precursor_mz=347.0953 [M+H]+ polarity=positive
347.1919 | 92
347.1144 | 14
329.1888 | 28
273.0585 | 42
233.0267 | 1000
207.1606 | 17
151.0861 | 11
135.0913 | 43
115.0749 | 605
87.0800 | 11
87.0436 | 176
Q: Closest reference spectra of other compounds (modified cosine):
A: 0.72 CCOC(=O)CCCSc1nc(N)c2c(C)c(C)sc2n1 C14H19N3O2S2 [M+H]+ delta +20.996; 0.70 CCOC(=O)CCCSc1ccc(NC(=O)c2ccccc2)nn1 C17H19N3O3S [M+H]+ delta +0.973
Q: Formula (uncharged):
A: C18H18O5S
Q: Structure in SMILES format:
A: CCOC(=O)C(C)(C)Oc1cccc2c1S(=O)(=O)c1ccccc1-2
Q: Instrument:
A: Orbitrap ID-X
Q: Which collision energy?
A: 15% (normalized)
